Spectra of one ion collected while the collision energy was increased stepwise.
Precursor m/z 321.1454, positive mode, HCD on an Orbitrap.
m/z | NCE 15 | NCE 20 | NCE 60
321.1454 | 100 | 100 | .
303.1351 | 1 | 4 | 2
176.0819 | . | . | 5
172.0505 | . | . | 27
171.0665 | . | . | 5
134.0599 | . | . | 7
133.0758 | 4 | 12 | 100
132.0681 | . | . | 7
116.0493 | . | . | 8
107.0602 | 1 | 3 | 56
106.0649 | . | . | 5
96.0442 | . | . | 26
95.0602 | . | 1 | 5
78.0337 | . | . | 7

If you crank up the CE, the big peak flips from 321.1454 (C17H17N6O+) to 133.0758 (C8H9N2+).
Adduct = [M+H]+
Formula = C17H16N6O
Smiles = O=C(NC1CN(c2ccccn2)C1)c1cnn(-c2ccccc2)n1
Name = 2-phenyl-N-[1-(pyridin-2-yl)azetidin-3-yl]-2H-1,2,3-triazole-4-carboxamide
